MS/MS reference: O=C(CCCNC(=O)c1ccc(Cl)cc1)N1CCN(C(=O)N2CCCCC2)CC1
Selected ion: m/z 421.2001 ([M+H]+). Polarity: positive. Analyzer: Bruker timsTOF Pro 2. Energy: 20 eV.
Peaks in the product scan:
**HIGH (>30%)** 155.118 [C8H15N2O+]	198.160 [C10H20N3O+]	421.201 [C21H30ClN4O3+]
**MID (5-30%)** 112.076 [C6H10NO+]	138.995 [C7H4ClO+]
**LOW (<5%)** 199.108	224.047 [C11H11ClNO2+]	266.185 [C14H24N3O2+]
Ion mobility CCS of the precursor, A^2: 196.6
